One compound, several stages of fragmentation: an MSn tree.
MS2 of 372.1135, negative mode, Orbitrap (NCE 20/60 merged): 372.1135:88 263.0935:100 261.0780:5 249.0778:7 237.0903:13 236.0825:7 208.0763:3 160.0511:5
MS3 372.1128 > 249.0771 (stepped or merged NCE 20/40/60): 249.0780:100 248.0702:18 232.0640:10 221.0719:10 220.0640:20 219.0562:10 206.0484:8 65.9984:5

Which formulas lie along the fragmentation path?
C17H18N5O3S- -(C3H9NO2S)-> C14H9N4O-
Fragmented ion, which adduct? [M-H]-. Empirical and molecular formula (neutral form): C17H19N5O3S. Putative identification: N~6~,N~6~-DIMETHYL-9-OXO-2-PHENYL-5,7,8,9-TETRAHYDROPYRAZOLO[1,5-A]PYRIDO[3,4-D]PYRIMIDINE-6(1H)-SULFONAMIDE. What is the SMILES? CN(C)S(=O)(=O)N1CCc2c(nc3cc(-c4ccccc4)[nH]n3c2=O)C1.
